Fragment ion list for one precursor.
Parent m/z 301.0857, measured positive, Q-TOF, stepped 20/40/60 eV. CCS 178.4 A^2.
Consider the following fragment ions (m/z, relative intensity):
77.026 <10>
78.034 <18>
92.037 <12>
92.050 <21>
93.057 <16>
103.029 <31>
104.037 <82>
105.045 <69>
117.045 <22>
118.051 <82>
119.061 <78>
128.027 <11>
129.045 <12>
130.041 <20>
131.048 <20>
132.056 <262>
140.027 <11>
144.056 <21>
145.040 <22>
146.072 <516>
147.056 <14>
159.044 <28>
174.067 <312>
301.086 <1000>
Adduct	[M+H]+
Neutral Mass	300.0778
Precursor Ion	C15H14ClN4O+
Formula	C15H13ClN4O
Smiles	C(=O)(CN(C)c1ccc(C#N)nc1)Nc1cccc(Cl)c1
